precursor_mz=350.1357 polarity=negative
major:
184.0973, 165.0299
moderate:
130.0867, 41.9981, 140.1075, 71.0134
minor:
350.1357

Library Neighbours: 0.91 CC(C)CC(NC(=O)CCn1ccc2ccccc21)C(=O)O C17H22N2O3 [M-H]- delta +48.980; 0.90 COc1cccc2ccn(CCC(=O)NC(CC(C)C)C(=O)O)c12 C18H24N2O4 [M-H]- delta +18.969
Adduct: [M-H]-
Formula: C16H21N3O6
Precursor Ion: C16H20N3O6-
Fragments: 184.0973 C9H14NO3-, 165.0299 C7H5N2O3-, 140.1075 C8H14NO-, 130.0867 C6H12NO2-, 71.0134 C3H3O2-, 41.9981 CNO-
Diagnostic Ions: 41.9981 = cyanate
Groups: carboxylic acid; amide; nitro; benzene ring
Smiles: O=C(CCNC(=O)c1ccc([N+](=O)[O-])cc1)NC(CC(C)C)C(=O)O
Instrument: Orbitrap ID-X
Collision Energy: 30% (normalized)
